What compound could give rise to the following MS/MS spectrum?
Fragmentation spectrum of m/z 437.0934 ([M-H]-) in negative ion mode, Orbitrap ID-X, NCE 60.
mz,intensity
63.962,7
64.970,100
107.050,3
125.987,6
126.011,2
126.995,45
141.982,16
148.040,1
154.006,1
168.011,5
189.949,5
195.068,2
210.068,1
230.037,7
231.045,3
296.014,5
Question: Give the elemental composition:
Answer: C20H23ClN2O5S
Question: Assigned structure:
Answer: C1CCC(CNC(=O)COc2ccc(S(=O)(=O)NCc3ccccc3)cc2Cl)O1
